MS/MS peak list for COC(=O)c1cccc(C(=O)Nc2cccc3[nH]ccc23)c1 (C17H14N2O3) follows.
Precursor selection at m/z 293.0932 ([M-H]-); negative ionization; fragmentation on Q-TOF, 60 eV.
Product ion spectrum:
abundant (30-100%): 114.0345 130.0532 157.0399 | less abundant (5-30%): 76.0309 114.0319 120.0219
